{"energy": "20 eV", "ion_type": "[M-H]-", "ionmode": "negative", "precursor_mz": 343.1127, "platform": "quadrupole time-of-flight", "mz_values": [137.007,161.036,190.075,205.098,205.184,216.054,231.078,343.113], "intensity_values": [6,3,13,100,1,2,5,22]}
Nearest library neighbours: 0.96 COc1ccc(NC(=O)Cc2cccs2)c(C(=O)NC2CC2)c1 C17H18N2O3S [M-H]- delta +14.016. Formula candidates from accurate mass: C18H20N2O3S (+1.5 ppm), C11H17FN8O2S (+6.0 ppm), C20H18F2O3 (-7.0 ppm), C16H19F3N2OS (+8.6 ppm), C15H16N6O4 (-9.7 ppm); 82 CHNOPSFCl formulas within 10 ppm. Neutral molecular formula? C18H20N2O3S. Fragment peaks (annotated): 231.078 C12H11N2O3-, 205.098 C11H13N2O2-, 190.075 C10H10N2O2-, 137.007 C7H5OS-. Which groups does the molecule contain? amide; methoxy; benzene ring; thiophene. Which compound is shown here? N-cyclopropyl-5-methoxy-2-[2-(5-methylthiophen-2-yl)acetamido]benzamide. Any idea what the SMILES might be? COc1ccc(NC(=O)Cc2ccc(C)s2)c(C(=O)NC2CC2)c1.
